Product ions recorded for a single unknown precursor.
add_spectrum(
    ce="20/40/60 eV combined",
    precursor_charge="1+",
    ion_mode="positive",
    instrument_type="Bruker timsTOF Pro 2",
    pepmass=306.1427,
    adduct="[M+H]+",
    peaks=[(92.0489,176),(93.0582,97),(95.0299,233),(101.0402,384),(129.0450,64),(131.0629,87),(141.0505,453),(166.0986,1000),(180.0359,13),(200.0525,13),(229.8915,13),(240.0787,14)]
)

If [M+H]+ is correct, the neutral compound is 306.1427 - 1.0073 = 305.1354 Da.
Note: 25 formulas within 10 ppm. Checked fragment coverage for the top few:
C14H22F2NO2P -0.7 ppm, 98%
C13H18F3N3O2 +1.0 ppm, 96%
C15H22ClF2NO -1.2 ppm, 98%
C16H17F2N3O +4.8 ppm, 99%
C13H21F2N3OS -6.3 ppm, 96%
The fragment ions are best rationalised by C16H17F2N3O (delta +4.8 ppm, RDBE 9).
Explaining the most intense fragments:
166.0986 C8H12N3O+, loss of C8H6F2
141.0505 C8H7F2+, loss of C8H11N3O
129.0450 C8H5N2+, loss of C8H13F2NO
92.0489 C6H6N+, loss of C10H12F2N2O
The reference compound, CC(NCC(=O)NCc1cccnc1)c1ccc(F)c(F)c1, has the formula C16H17F2N3O.
